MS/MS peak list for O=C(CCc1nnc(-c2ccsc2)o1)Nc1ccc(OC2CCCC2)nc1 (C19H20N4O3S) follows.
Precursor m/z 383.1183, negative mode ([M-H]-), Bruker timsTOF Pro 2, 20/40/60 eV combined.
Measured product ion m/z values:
107.024/3 C5H3N2O-|124.076/3|135.019/26 C6H3N2O2-|186.031/6|188.045/3|270.034/10|314.048/14 C14H10N4O3S-|315.044/3|383.118/100 C19H19N4O3S-
